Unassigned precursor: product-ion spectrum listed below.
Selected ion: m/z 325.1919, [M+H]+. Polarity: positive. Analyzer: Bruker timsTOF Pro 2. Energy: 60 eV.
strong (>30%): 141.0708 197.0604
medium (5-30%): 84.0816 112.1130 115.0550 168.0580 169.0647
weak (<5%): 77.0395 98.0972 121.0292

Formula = C20H24N2O2
Smiles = CCN1CCCC1CNC(=O)c1ccccc1Oc1ccccc1
Name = N-[(1-ethylpyrrolidin-2-yl)methyl]-2-phenoxybenzamide
